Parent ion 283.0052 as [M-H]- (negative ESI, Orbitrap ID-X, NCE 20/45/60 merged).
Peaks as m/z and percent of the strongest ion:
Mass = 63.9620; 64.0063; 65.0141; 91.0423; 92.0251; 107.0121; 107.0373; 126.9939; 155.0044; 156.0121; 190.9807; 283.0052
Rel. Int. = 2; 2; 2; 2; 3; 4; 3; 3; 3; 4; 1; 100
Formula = C10H9ClN4O2S
Name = Sulfaclozine
Smiles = Nc1ccc(S(=O)(=O)Nc2cncc(Cl)n2)cc1
